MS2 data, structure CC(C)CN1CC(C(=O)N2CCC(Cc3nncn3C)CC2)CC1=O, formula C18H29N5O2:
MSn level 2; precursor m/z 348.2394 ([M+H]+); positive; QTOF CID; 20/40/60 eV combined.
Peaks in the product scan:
Product m/z	INTENSITY	Ion
348.2405	90	C18H30N5O2+
263.1510	100	C13H19N4O2+
235.1561	11	C12H19N4O+
181.1453	16	C9H17N4+
164.1188	46	C9H14N3+
136.0875	14	C7H10N3+
110.0719	8	C5H8N3+
86.0972	7	C5H12N+
